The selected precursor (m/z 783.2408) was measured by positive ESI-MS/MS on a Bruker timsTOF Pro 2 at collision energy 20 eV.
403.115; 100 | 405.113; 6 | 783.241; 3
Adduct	[2M+Na]+
Formula	C17H21ClN4O4
